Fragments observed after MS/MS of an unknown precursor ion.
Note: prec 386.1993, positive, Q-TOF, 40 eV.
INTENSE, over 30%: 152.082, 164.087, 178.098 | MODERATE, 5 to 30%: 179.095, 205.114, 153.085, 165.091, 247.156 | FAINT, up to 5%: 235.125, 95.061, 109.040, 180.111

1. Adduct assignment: [M+H]+
2. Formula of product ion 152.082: C7H10N3O+
3. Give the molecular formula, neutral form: C20H24FN5O2
4. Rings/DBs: 11
5. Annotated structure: c1(N2CCCC(N3CCN(c4nccc(OC)n4)CC3)C2=O)cccc(F)c1
6. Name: 1-(3-fluorophenyl)-3-[4-(4-methoxypyrimidin-2-yl)piperazin-1-yl]piperidin-2-one
